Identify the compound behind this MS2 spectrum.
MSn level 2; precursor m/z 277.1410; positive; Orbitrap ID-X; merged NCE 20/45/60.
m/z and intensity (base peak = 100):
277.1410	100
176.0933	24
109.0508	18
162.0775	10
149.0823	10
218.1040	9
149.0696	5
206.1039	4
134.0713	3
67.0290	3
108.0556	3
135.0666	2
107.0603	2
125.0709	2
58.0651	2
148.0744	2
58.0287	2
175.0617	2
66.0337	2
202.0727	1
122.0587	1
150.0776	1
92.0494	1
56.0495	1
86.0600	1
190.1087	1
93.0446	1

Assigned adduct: [M+H]+. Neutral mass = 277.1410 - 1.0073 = 276.1337 Da.
5 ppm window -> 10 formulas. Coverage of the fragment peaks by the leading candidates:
C12H16N6O2 +0.9 ppm, 100%
C12H24N2OS2 +2.6 ppm, 25%
C9H17FN6O3 -3.2 ppm, 42%
C7H17ClN10 +4.0 ppm, 44%
The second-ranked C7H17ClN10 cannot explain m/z 176.0933, whereas C12H16N6O2 assigns it as C8H10N5+.
Chosen: C12H16N6O2. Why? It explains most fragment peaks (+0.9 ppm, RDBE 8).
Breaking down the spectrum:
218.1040 C10H12N5O+, loss of C2H5NO
206.1039 C9H12N5O+, loss of C3H5NO
176.0933 C8H10N5+, loss of C4H7NO2
162.0775 C7H8N5+, loss of C5H9NO2
149.0696 C6H7N5+, loss of C6H10NO2
Fragment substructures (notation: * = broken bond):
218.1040 *C1CN(c2cc(C)nc3ncnn23)CCO1
206.1039 *CN(CCO*)c1cc(C)nc2ncnn12
149.0696 *N(*)c1cc(C)nc2ncnn12
What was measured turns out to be CNC(=O)C1CN(c2cc(C)nc3ncnn23)CCO1, i.e. C12H16N6O2.
